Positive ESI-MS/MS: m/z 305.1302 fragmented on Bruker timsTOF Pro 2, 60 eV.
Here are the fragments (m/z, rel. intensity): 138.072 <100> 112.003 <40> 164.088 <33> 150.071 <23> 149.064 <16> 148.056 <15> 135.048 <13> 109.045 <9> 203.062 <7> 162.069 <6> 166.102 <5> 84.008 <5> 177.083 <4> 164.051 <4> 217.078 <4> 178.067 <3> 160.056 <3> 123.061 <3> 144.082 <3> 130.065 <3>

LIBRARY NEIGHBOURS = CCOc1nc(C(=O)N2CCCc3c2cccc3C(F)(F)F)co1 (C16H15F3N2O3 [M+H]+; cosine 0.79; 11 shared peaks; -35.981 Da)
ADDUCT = [M+H]+
CANDIDATE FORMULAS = C16H17FN2O3 (+2.0 ppm), C14H19F3N2S (+2.7 ppm), C14H22FO4P (-3.5 ppm), C15H22ClFO3 (-4.0 ppm); 44 CHNOPSFCl formulas within 10 ppm
FORMULA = C16H17FN2O3
PRECURSOR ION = C16H18FN2O3+
DIAGNOSTIC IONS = 109.045 = fluorobenzyl
RDBE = 9
SMILES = CCOc1nc(C(=O)N2CCCc3ccc(F)c(C)c32)co1
NAME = 1-(2-ethoxy-1,3-oxazole-4-carbonyl)-7-fluoro-8-methyl-1,2,3,4-tetrahydroquinoline
